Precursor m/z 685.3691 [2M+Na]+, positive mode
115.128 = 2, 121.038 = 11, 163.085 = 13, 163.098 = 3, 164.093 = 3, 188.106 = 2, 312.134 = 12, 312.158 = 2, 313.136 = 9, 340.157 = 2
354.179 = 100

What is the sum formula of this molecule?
C18H25N3O3
Proposed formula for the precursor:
C36H50N6NaO6+
What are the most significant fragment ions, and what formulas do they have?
354.179 C18H25N3NaO3+; 163.085 C7H12N2NaO+; 121.038 C4H6N2NaO+
Substructures:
methoxy, urea, benzene ring
Translate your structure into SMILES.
c1(C(C)NC(=O)NCc2cc(C(C)C)no2)cc(C)ccc1OC
Which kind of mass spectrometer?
Bruker timsTOF Pro 2
Energy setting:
60 eV
CCS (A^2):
252.4
